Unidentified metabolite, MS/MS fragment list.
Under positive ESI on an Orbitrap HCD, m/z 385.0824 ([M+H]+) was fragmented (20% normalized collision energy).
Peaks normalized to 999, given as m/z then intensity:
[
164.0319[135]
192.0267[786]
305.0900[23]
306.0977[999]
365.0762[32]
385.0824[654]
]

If [M+H]+ is correct, the neutral compound is 385.0824 - 1.0073 = 384.0751 Da.
There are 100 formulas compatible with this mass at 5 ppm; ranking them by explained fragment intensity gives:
C11H17FN4O8S 0.0 ppm, 100%
C17H15F3N2O3S -1.1 ppm, 100%
C14H13F5N2O5 +1.7 ppm, 100%
Fragment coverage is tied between C17H15F3N2O3S and C14H13F5N2O5; the assignment is C17H15F3N2O3S (-1.1 ppm, RDBE 10).
Which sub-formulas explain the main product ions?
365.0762 C17H15F2N2O3S+, loss of hydrogen fluoride (FH)
306.0977 C16H13F3N2O+, loss of CH3O2S
Substructure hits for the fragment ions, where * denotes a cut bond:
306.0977 *c1ccc2c(c1)N(C(=O)c1ccc(C(F)(F)F)cn1)CCC2
Identity: 7-methanesulfonyl-1-[5-(trifluoromethyl)pyridine-2-carbonyl]-1,2,3,4-tetrahydroquinoline, C17H15F3N2O3S, structure CS(=O)(=O)c1ccc2c(c1)N(C(=O)c1ccc(C(F)(F)F)cn1)CCC2.
